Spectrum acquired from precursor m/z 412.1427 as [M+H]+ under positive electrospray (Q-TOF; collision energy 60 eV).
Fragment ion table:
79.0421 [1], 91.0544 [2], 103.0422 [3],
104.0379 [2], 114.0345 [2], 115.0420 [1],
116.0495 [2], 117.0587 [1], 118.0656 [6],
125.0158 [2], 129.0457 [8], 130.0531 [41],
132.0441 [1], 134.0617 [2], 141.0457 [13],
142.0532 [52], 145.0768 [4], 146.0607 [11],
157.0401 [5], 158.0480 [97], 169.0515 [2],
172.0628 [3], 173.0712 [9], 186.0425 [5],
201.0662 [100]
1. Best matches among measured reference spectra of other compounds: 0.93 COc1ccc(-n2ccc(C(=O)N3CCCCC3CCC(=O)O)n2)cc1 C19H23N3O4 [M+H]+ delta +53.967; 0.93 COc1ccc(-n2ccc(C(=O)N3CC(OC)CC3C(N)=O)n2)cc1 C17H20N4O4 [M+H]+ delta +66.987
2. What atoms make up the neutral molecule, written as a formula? C22H22ClN3O3
3. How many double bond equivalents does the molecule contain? 13
4. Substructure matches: amide; alcohol; methoxy; benzene ring; pyrrolidine; pyrazole; aryl chloride
5. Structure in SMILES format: COc1ccc(-n2ccc(C(=O)N3CCC(O)(Cc4cccc(Cl)c4)C3)n2)cc1
6. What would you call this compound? 3-[(3-chlorophenyl)methyl]-1-[1-(4-methoxyphenyl)-1H-pyrazole-3-carbonyl]pyrrolidin-3-ol
